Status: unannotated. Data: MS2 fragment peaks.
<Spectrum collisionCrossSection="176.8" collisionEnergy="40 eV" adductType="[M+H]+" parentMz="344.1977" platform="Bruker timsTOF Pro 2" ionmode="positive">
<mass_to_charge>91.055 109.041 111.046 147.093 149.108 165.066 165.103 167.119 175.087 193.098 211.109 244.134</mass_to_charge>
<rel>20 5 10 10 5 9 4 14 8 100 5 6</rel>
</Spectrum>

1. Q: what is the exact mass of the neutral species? 343.1896
2. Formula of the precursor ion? C19H26N3O3+
3. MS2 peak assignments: 244.134 C15H18NO2+, 193.098 C10H13N2O2+, 175.087 C10H11N2O+, 167.119 C9H15N2O+, 165.066 C8H9N2O2+, 147.093 C9H11N2+, 111.046 C6H7O2+, 91.055 C7H7+
4. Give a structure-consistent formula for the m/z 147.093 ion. C9H11N2+
5. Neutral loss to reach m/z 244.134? C4H8N2O
6. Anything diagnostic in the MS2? 91.055 = benzyl/tropylium
7. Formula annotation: C19H25N3O3
8. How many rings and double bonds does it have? 9
9. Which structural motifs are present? amide; alcohol; benzene ring; imidazole
10. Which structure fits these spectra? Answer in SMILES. Cn1ccnc1C1OCCCC1C(=O)N(CCO)Cc1ccccc1
